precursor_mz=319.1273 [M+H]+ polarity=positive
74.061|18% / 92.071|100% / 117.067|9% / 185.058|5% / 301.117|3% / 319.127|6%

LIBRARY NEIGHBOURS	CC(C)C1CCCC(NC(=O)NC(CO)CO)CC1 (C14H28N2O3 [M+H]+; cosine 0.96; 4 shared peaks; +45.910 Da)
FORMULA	C14H17F3N2O3
FRAGMENTS	117.067 C4H9N2O2+, 92.071 C3H10NO2+, 74.061 C3H8NO+
GROUPS	alcohol, urea, benzene ring, trifluoromethyl
SMILES	O=C(NC(CO)CO)NC1(C(F)(F)F)CCc2ccccc21
INSTRUMENT	Bruker timsTOF Pro 2
COLLISION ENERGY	20 eV
CCS	162.6
